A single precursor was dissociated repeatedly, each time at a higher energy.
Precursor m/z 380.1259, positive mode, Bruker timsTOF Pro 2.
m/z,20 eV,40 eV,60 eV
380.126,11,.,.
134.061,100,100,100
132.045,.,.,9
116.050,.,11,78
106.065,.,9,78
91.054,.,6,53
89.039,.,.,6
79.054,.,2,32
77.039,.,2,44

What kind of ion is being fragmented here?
[M+H]+
Fragment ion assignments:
116.050 C8H6N+; 106.065 C7H8N+; 91.054 C7H7+; 79.054 C6H7+; 77.039 C6H5+
Identify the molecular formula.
C15H20F3N3O3S
Which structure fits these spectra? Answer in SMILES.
N(C)(C)S(=O)(=O)C1CN(C(=O)c2ccccc2NC)CC1C(F)(F)F
